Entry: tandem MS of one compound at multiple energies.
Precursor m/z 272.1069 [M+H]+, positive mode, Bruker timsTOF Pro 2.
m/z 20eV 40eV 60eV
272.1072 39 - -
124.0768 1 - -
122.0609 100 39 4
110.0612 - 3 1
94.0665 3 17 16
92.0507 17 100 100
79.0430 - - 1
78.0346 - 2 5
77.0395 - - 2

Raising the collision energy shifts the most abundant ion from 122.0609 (C7H8NO+) to 92.0507 (C6H6N+).
Q: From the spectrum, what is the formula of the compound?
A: C11H17N3O3S
Q: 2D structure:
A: COc1ncccc1CN1CCC(S(N)(=O)=O)C1
